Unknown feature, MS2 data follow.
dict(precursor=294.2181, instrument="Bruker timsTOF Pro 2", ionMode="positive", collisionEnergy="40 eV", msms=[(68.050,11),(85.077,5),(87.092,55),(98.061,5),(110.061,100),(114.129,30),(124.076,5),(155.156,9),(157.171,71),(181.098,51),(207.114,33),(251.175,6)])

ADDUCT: [M+H]+
PRECURSOR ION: C16H28N3O2+
FRAGMENTS: 207.114 C11H15N2O2+; 181.098 C9H13N2O2+; 157.171 C9H21N2+; 155.156 C9H19N2+; 114.129 C7H16N+; 110.061 C6H8NO+; 87.092 C4H11N2+; 68.050 C4H6N+
FORMULA: C16H27N3O2
SMILES: CCC(C)CN1CCN(C(=O)Cc2c(C)noc2C)CC1
